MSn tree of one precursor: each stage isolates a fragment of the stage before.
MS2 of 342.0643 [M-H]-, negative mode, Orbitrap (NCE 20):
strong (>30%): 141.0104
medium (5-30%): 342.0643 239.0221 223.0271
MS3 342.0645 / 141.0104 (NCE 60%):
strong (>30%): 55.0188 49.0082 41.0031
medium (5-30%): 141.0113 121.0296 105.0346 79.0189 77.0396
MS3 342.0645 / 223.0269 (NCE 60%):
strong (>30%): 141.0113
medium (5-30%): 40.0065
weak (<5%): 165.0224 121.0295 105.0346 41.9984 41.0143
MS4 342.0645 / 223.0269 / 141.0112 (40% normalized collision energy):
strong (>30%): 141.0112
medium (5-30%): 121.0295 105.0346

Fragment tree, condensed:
C17H13ClN3O3-, minus C10H7N3O2 gives C7H6ClO-
{"formula": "C17H14ClN3O3", "smiles": "O=C(COc1ccc(Cl)cc1C)Nc1nonc1-c1ccccc1", "name": "2-(4-chloro-2-methylphenoxy)-N-(4-phenyl-1,2,5-oxadiazol-3-yl)acetamide"}
